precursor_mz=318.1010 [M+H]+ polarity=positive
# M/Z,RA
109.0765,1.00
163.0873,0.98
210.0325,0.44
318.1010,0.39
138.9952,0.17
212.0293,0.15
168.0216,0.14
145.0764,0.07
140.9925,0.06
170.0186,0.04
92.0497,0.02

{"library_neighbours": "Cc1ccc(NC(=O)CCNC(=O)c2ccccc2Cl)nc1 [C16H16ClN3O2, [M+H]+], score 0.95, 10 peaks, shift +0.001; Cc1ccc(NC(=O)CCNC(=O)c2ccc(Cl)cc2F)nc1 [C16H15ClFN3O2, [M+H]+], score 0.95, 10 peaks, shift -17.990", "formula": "C16H16ClN3O2", "fragments": "210.0325 C10H9ClNO2+; 163.0873 C9H11N2O+; 109.0765 C6H9N2+", "rdbe": "10", "name": "3-[(4-chlorophenyl)formamido]-N-(5-methylpyridin-2-yl)propanamide", "smiles": "Cc1ccc(NC(=O)CCNC(=O)c2ccc(Cl)cc2)nc1", "instrument": "Bruker timsTOF Pro 2", "collision_energy": "20 eV", "ccs": "176.4"}
